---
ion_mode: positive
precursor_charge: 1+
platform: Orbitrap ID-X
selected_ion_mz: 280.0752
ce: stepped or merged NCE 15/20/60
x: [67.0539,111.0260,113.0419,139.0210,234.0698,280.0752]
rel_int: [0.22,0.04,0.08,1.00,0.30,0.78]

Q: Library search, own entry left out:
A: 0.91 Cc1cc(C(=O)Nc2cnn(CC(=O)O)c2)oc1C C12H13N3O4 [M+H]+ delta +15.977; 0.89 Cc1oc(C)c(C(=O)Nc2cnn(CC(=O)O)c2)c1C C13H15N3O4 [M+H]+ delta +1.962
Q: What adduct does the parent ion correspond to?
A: [M+H]+
Q: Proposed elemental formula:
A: C12H13N3O3S
Q: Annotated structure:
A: Cc1cc(C(=O)Nc2cnn(CC(=O)O)c2)sc1C
